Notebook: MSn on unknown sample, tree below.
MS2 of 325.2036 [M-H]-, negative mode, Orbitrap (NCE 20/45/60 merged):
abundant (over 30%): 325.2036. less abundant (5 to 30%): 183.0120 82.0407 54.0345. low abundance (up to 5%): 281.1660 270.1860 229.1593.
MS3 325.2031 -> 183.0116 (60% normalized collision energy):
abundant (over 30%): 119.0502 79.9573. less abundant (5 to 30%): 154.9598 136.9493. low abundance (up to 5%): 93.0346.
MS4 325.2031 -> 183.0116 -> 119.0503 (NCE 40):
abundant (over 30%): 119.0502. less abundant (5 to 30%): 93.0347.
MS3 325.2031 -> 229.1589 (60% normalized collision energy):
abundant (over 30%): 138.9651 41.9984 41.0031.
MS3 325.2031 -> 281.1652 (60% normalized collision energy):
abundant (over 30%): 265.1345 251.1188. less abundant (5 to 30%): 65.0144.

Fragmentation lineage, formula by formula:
C19H25N4O- -(C3H4N4)-> C16H21O-
C19H25N4O- -(CH4N2)-> C18H21N2O-
Anyone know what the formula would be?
C19H26N4O
Structure, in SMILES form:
Cn1nncc1CNC(=O)c1ccc2c(c1)C(C)(C)CCC2(C)C
